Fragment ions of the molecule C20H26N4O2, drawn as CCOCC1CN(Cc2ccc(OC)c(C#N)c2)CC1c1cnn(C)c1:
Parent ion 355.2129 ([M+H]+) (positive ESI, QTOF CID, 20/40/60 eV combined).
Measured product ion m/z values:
• (146.061 1.00) C9H8NO+
• (355.213 0.50) C20H27N4O2+
• (91.055 0.33) C7H7+
• (119.050 0.08) C8H7O+
• (77.039 0.04) C6H5+
• (208.145 0.03) C11H18N3O+
• (118.066 0.03) C8H8N+
• (162.103 0.03) C9H12N3+
• (117.058 0.02) C8H7N+
